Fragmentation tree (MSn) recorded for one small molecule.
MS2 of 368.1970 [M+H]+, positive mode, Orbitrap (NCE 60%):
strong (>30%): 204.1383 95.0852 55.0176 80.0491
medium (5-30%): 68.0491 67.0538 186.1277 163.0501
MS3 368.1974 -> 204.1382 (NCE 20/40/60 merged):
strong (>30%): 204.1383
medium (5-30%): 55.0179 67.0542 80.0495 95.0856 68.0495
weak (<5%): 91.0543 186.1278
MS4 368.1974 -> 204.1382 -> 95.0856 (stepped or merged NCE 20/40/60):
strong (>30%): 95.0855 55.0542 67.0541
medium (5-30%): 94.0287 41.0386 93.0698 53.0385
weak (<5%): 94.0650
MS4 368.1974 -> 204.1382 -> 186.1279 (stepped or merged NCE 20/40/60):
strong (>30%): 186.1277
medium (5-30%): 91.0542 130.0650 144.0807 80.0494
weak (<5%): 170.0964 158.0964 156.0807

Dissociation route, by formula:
C21H26N3O3+ -(C8H8N2O2)-> C13H18NO+ -(C6H7NO)-> C7H11+
C21H26N3O3+ -(C8H8N2O2)-> C13H18NO+ -(H2O)-> C13H16N+
formula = C21H25N3O3
smiles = O=C(CC1(Cn2cccc2)CCCCC1)Nc1ccc2c(c1)OCC(=O)N2
